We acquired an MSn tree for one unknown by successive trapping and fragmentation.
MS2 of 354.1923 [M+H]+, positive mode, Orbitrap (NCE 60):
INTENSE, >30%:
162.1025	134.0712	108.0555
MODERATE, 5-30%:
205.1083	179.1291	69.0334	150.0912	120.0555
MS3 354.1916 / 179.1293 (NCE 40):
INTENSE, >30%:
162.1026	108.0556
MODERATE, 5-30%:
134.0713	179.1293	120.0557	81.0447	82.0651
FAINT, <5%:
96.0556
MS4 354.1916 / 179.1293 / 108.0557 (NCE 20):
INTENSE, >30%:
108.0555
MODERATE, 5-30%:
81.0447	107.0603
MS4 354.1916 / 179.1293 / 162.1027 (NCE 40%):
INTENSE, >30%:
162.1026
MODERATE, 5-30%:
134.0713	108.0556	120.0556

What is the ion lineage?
C19H24N5O2+, minus C10H9NO2 gives C9H15N4+, minus C4H9N gives C5H6N3+
C19H24N5O2+, minus C10H9NO2 gives C9H15N4+, minus H3N gives C9H12N3+
- Best-fit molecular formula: C19H23N5O2
- Tentative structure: C(=O)(NC1CCCN(c2cccnn2)C1)C1CCOC1c1cccnc1
